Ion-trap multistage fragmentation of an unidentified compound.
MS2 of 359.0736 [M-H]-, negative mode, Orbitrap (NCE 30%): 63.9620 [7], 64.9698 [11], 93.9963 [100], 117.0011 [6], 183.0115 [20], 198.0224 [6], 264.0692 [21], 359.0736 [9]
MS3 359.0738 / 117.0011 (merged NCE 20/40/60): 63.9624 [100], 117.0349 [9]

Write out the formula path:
C14H19N2O5S2-, minus C10H14N2O3S gives C4H5O2S-
formula	C14H20N2O5S2
smiles	CNS(=O)(=O)C1CCN(S(=O)(=O)c2cccc3c2OCC3)CC1
